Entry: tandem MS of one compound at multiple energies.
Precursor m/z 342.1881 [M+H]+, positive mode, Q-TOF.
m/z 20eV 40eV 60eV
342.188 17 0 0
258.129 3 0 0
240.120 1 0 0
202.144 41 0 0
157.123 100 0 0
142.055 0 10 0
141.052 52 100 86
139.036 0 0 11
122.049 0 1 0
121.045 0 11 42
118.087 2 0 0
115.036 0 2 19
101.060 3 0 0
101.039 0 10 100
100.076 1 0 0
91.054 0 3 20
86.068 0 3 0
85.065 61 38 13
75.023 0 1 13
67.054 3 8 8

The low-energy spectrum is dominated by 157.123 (C9H17O2+), the high-energy spectrum by 101.039 (C8H5+).
FORMULA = C18H25F2NO3
SMILES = CC(NC(=O)C(OCC1CCCO1)C(C)C)c1ccc(F)c(F)c1
